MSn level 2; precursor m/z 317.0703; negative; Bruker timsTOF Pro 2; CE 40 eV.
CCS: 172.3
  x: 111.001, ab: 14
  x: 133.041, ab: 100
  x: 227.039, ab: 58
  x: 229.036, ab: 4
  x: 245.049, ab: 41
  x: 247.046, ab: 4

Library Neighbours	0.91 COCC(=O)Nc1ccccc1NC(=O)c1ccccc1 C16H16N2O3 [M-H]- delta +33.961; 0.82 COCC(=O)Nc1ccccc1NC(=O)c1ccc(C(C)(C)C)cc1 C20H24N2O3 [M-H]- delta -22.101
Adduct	[M-H]-
Neutral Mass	318.0771
Formula	C16H15ClN2O3
Fragments	245.049 C13H10ClN2O-, 227.039 C13H8ClN2-, 133.041 C7H5N2O-
Name	4-chloro-N-[2-(2-methoxyacetamido)phenyl]benzamide
Smiles	COCC(=O)Nc1ccccc1NC(=O)c1ccc(Cl)cc1
